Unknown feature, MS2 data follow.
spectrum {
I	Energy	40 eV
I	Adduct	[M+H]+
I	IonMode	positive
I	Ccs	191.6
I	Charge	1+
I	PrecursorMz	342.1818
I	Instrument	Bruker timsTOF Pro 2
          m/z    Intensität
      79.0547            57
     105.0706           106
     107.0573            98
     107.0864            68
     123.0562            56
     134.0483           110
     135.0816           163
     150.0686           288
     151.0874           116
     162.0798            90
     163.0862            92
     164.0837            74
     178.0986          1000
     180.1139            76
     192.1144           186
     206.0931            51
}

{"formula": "C19H23N3O3", "name": "3-ethyl-7-[2-(4-ethylphenoxy)acetyl]-3H,4H,5H,6H,7H,8H-pyrido[3,4-d]pyrimidin-4-one", "smiles": "CCc1ccc(OCC(=O)N2CCc3c(ncn(CC)c3=O)C2)cc1"}
